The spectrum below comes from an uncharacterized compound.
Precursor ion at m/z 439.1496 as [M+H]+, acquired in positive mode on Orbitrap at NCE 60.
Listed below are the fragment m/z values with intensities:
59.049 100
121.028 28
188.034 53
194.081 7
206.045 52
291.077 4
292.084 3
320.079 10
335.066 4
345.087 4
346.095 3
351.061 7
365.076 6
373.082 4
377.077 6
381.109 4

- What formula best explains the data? C23H22N2O7
- 2D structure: c1(OC)cc(-c2nc3oc4ccccc4c(=O)c3c(=O)n2CCOC)cc(OC)c1OC
